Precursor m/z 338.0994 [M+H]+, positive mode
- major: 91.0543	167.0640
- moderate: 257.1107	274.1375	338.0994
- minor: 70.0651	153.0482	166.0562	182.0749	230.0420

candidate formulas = C15H19N3O2S2 (+0.8 ppm), C23H15NS (-1.2 ppm), C9H16ClF4N5O2 (-2.2 ppm); 44 CHNOPSFCl formulas within 5 ppm
formula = C15H19N3O2S2
smiles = C(c1ccccc1)S(=O)(=O)NCC1CCCN1c1nccs1
instrument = Orbitrap ID-X
collision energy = NCE 30
